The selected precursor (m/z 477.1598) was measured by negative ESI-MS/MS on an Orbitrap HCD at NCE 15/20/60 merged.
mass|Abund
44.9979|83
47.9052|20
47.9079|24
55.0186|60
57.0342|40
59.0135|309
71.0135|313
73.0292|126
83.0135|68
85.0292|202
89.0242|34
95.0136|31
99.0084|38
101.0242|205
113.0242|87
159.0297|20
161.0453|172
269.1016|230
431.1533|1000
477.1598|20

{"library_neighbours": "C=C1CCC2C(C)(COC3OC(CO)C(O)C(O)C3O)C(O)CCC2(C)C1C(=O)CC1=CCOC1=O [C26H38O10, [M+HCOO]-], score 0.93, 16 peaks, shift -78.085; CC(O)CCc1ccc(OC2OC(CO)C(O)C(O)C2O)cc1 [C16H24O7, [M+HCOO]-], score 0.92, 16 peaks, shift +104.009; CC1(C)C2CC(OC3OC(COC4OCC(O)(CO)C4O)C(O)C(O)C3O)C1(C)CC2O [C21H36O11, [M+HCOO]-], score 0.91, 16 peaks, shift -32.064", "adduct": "[M+HCOO]-", "candidate_formulas": "C18H29ClF4N2OS (-2.1 ppm), C17H21FN10OS (+2.6 ppm), C19H28O11 (-3.6 ppm); 98 CHNOPSFCl formulas within 5 ppm", "formula": "C19H28O11", "fragments": "431.1533 C19H27O11-; 71.0135 C3H3O2-; 59.0135 C2H3O2-", "diagnostic_ions": "113.0242 = hexuronic-acid or hexose ring fragment; 59.0135 = acetate or sugar cross-ring ion", "class": "Organic oxygen compounds > Organooxygen compounds > Carbohydrates and carbohydrate conjugates", "smiles": "C1(OCC2OC(OCc3ccccc3)C(O)C(O)C2O)OC(CO)C(O)C(O)C1O", "name": "Benzyl gentiobioside"}
